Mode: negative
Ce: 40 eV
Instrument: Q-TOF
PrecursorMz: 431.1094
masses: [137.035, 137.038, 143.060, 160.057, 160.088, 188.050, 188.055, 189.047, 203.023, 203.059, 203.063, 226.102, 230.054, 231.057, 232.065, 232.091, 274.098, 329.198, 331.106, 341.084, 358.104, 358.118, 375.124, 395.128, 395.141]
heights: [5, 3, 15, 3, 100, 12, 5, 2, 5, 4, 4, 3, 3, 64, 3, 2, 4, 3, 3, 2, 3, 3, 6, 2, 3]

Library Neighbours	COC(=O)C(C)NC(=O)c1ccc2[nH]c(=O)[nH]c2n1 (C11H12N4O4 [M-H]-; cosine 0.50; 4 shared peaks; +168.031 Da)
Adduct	[M+Cl]-
Formula	C21H18F2N4O2
Fragments	375.124 C21H16FN4O2-; 231.057 C12H8FN2O2-; 160.088 C9H10N3-; 160.057 C10H7FN-; 143.060 C9H7N2-; 137.035 C6H5N2O2-
Groups	amide; benzene ring; imidazole; aryl fluoride
Smiles	CC(NC(=O)CCc1ncc(-c2c(F)cccc2F)o1)c1nc2ccccc2[nH]1
